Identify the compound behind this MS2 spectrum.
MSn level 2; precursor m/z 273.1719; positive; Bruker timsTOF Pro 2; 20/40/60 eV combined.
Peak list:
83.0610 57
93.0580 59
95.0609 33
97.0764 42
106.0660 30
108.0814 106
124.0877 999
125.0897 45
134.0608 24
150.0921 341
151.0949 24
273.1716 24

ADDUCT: [M+H]+
FORMULA: C15H20N4O
GROUPS: amide, aniline nitrogen, benzene ring, pyrazole
SMILES: CC(CC(=O)N(C)c1ccccc1)Nc1cnn(C)c1
